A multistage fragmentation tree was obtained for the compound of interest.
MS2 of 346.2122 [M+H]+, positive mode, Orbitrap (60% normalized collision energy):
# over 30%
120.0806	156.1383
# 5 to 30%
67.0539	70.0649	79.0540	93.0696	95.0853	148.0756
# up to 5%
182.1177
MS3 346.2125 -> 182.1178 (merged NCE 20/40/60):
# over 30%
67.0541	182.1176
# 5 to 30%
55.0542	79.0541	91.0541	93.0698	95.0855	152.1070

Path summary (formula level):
C19H28N3O3+ -(C9H12N2O)-> C10H16NO2+
What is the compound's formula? C19H27N3O3. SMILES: CNC(=O)c1ccc(CNC(=O)N2CCC(C3CCOCC3)C2)cc1.
